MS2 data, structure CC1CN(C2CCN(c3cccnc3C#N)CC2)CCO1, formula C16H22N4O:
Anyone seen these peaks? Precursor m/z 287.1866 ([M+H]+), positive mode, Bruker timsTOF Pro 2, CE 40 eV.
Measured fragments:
105.0455: I = 0.12 = C6H5N2+
107.0613: I = 0.16 = C6H7N2+
130.0428: I = 0.25
131.0609: I = 0.11 = C8H7N2+
132.0569: I = 0.55 = C7H6N3+
145.0770: I = 0.16 = C9H9N2+
157.0770: I = 0.15 = C10H9N2+
158.0739: I = 0.37 = C9H8N3+
159.0923: I = 0.25 = C10H11N2+
168.0688: I = 0.17 = C11H8N2+
169.0768: I = 1.00 = C11H9N2+
170.0749: I = 0.33
171.0797: I = 0.20
184.0879: I = 0.11 = C11H10N3+
186.1035: I = 0.93 = C11H12N3+
CCS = 163.0
